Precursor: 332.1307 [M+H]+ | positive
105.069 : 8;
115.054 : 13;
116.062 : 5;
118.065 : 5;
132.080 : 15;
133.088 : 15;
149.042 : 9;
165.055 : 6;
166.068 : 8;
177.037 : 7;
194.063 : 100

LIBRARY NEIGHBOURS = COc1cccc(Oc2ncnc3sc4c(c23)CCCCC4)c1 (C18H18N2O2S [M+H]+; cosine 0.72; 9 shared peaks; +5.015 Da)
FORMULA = C18H21NO3S
FRAGMENTS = 194.063 C10H12NOS+, 177.037 C10H9OS+, 166.068 C9H12NS+, 149.042 C9H9S+
SMILES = s1c(N)c(C(=O)c2cccc(OC)c2OC)c2c1CC(C)CC2
INSTRUMENT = Orbitrap ID-X
COLLISION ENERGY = NCE 60
